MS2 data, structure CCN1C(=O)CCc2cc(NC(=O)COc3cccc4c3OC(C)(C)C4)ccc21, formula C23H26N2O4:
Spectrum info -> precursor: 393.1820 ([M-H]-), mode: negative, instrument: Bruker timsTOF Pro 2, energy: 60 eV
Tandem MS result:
- Tall: 163.076
- Medium: 108.021, 148.052, 161.047, 277.134, 278.143, 291.115, 306.137
CCS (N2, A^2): 208.9
